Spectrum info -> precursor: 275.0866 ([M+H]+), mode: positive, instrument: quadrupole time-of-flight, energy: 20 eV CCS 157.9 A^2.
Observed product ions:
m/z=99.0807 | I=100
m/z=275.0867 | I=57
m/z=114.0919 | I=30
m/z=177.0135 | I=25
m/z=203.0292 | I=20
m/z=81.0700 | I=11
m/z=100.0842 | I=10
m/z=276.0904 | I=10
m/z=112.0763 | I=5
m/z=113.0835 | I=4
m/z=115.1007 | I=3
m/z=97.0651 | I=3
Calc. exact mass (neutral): 274.0787
Fragmentation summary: 203.0292 C7H8FN2O2S+, 177.0135 C5H6FN2O2S+, 114.0919 C6H12NO+, 113.0835 C6H11NO+, 112.0763 C6H10NO+, 99.0807 C6H11O+, 81.0700 C6H9+
From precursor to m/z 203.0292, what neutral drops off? C4H8O
From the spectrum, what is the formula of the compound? C11H15FN2O3S
SMILES: CC(NS(=O)(=O)c1cncc(F)c1)C1CCCO1
